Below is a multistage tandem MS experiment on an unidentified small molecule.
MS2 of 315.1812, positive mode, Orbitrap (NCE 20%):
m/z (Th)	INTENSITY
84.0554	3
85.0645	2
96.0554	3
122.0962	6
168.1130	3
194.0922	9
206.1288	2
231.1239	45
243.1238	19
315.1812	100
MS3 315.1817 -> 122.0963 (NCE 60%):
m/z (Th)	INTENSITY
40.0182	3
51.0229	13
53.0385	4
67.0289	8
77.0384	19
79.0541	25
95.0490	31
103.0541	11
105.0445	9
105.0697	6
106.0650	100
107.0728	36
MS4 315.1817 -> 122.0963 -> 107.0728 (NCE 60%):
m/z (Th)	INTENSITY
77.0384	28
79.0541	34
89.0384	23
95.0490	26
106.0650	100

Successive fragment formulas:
C17H23N4O2+ -(C9H11N3O2)-> C8H12N+ -(CH3)-> C7H9N+
- Which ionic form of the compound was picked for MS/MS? [M+H]+
- Molecular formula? C17H22N4O2
- Canonical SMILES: Cc1ccc(NC(=O)Nc2cnn(C3CCOCC3)c2)cc1C
